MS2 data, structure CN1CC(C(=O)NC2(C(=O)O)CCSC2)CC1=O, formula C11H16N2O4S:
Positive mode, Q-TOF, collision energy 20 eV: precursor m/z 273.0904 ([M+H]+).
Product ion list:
M/Z|Abund|Ion
98.0607|53|C5H8NO+
102.0378|63|C4H8NS+
126.0556|21|C6H8NO2+
131.0167|16|C5H7O2S+
143.0820|3|C6H11N2O2+
144.0661|36|C6H10NO3+
148.0432|39|C5H10NO2S+
184.0432|19|C8H10NO2S+
227.0857|100|C10H15N2O2S+
230.0490|12|C9H12NO4S+
255.0803|5|C11H15N2O3S+
273.0912|94|C11H17N2O4S+
CCS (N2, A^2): 163.4
